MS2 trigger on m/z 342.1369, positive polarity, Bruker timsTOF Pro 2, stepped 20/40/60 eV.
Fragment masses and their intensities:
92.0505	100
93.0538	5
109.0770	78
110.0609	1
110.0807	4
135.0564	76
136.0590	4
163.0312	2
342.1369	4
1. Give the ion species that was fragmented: [M+H]+
2. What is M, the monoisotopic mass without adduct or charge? 341.1288
3. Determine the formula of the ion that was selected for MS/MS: C17H17FN5O2+
4. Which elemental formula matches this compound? C17H16FN5O2
5. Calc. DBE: 12
6. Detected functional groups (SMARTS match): urea, benzene ring, pyridine, aryl fluoride
7. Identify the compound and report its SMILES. CC(NC(=O)NCc1ccccn1)c1nc(-c2ccc(F)cc2)no1
